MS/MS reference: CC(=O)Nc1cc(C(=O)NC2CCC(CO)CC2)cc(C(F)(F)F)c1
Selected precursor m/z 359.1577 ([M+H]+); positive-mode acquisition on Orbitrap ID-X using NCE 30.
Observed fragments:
• 67.054;3 <C5H7+>
• 95.085;44 <C7H11+>
• 192.045;4 <C10H7FNO2+>
• 230.042;100 <C10H7F3NO2+>
• 247.069;35 <C10H10F3N2O2+>
